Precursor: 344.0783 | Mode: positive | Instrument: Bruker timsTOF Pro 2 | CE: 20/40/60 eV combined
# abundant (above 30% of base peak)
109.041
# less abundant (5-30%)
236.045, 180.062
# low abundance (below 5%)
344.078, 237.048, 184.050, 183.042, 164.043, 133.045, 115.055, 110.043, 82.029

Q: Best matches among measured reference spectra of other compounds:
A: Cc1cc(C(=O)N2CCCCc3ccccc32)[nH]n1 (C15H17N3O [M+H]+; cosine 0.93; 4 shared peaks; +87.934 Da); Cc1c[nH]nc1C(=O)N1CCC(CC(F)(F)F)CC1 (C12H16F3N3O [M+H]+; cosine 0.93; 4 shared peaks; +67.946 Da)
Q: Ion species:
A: [M+H]+
Q: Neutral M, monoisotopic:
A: 343.0699
Q: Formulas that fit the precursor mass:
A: C12H16F3NO5S (+2.6 ppm), C15H13ClF3N3O (+3.2 ppm), C15H16ClF2N3S (-3.3 ppm), C10H14ClN9OS (-5.9 ppm), C12H22ClNO4S2 (+9.2 ppm); 93 CHNOPSFCl formulas within 10 ppm
Q: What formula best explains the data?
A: C15H13ClF3N3O
Q: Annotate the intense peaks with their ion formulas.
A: 236.045 C10H10ClF3N+; 180.062 C10H8F2N+
Q: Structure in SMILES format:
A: Cc1[nH]ncc1C(=O)NC1(c2cc(C(F)(F)F)ccc2Cl)CC1
